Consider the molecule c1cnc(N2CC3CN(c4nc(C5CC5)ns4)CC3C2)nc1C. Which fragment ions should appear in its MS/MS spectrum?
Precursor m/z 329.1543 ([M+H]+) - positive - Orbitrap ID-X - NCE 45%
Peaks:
• 44.0495	36 (C2H6N+)
• 127.0323	77 (C5H7N2S+)
• 136.0868	69 (C7H10N3+)
• 160.0868	100 (C9H10N3+)
• 172.0868	26 (C10H10N3+)
• 174.1026	39 (C10H12N3+)
• 230.1400	30
• 329.1541	99 (C16H21N6S+)
